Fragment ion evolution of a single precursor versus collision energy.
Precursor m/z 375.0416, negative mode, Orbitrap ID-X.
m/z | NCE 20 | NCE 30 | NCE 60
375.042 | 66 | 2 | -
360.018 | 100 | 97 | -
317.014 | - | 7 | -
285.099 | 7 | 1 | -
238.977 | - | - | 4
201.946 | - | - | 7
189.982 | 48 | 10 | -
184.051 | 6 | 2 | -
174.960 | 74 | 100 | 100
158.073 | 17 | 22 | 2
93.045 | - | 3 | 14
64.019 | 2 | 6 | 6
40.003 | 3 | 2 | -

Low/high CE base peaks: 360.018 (C16H10Cl2N4O2-) / 174.960 (C6H3Cl2NO-).
Question: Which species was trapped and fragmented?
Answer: [M-H]-
Question: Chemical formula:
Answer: C17H14Cl2N4O2
Question: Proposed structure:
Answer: COc1c(Cl)cc(NC(=O)c2cnn(-c3ccccn3)c2C)cc1Cl
